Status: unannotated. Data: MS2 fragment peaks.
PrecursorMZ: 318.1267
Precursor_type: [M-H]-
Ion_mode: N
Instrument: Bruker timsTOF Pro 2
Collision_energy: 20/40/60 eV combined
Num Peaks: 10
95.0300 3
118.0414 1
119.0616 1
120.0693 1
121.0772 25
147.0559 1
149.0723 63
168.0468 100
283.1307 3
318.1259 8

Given [M-H]-, one obtains M = 318.1267 + 1.0073 = 319.1340 Da.
Searched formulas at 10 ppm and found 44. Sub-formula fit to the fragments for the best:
C9H18FN9OS +0.2 ppm, 100%
C13H19F2N3O4 -1.2 ppm, 100%
C16H18FN3O3 +2.4 ppm, 100%
C16H21N3O2S -4.6 ppm, 100%
C9H15F2N9O2 +7.2 ppm, 100%
No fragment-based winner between C16H18FN3O3 and C13H19F2N3O4; C16H18FN3O3 is assigned (+2.4 ppm, RDBE 9).
Fragment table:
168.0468 C8H7FNO2-, loss of C8H10N2O
149.0723 C8H9N2O-, loss of C8H8FNO2
121.0772 C7H9N2-, loss of C9H8FNO3
95.0300 C6H4F-, loss of C10H13N3O3
Here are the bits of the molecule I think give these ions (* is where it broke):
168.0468 *NC(=O)c1cc(F)ccc1OC
149.0723 *C1(c2nc(C)c[nH]2)CCOC1
95.0300 *c1ccc(F)cc1*
Output: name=5-fluoro-2-methoxy-N-[3-(4-methyl-1H-imidazol-2-yl)oxolan-3-yl]benzamide; formula=C16H18FN3O3; smiles=COc1ccc(F)cc1C(=O)NC1(c2nc(C)c[nH]2)CCOC1
FYI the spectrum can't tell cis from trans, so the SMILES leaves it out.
